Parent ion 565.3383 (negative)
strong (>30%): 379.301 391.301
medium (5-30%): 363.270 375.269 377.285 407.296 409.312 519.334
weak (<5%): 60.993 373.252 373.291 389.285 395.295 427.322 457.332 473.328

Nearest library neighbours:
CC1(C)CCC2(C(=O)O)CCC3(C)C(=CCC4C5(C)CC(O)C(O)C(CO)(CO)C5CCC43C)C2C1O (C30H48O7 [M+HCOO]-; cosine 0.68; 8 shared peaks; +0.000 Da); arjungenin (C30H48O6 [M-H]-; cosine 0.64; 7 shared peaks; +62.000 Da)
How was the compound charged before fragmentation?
[M+HCOO]-
Q: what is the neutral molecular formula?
C30H48O7
Precursor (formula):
C31H49O9-
What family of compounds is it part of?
Prenol lipids
Anyone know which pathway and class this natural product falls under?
Terpenoids > Triterpenoids
Give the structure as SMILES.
CC1(C)CCC2(C(=O)O)C(O)CC3(C)C(=CCC4C5(C)CC(O)C(O)C(CO)(CO)C5CCC43C)C2C1
Best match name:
Platicodigenin
Occurs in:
Platycodon grandiflorus
MS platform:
Orbitrap ID-X
CE:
NCE 60%
